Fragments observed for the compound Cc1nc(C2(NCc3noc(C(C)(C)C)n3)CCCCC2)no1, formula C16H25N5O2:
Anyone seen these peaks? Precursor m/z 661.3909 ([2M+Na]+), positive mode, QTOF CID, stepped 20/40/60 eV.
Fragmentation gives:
minor [≤ 5 %]: 259.168 258.161 216.110. moderate [5–30 %]: 236.176. major [> 30 %]: 342.190.
